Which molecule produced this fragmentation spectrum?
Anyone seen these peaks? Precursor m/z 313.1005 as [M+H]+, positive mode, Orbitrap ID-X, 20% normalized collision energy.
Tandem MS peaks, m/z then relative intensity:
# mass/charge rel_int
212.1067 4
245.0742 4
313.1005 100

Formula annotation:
C17H16N2O2S
Please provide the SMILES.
c1cc(N2C(=S)NC(=O)CC2C)ccc1Oc1ccccc1
